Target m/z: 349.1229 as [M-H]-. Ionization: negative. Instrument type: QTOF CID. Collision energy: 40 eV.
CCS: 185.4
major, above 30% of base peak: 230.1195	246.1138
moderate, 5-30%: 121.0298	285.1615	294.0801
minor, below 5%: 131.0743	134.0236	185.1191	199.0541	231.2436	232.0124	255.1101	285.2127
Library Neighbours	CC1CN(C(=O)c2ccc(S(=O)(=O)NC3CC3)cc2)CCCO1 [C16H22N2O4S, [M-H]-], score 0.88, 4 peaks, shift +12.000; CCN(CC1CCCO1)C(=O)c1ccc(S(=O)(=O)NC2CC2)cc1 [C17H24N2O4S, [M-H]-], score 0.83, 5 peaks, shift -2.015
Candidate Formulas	C17H22N2O4S (+0.4 ppm), C14H20F6O3 (-4.2 ppm), C10H25ClFN4O4P (+4.5 ppm); 80 CHNOPSFCl formulas within 10 ppm
Formula	C17H22N2O4S
Fragments	294.0801 C14H16NO4S-, 230.1195 C14H16NO2-, 121.0298 C7H5O2-
Rdbe	8
Smiles	O=C(c1ccc(S(=O)(=O)NC2CC2)cc1)N1CCOCC1C1CC1
Name	N-cyclopropyl-4-(3-cyclopropylmorpholine-4-carbonyl)benzene-1-sulfonamide
